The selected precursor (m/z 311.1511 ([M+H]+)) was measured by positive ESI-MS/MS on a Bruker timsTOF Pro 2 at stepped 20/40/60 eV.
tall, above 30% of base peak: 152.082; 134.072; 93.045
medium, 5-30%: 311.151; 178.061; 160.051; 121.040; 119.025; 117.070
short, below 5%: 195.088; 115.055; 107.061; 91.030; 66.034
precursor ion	C17H19N4O2+
fragments	178.061 C8H8N3O2+, 152.082 C7H10N3O+, 134.072 C7H8N3+, 121.040 C6H5N2O+, 93.045 C5H5N2+
formula	C17H18N4O2
smiles	CNC(=O)c1cccc(NC(=O)NC2Cc3ccccc3C2)n1
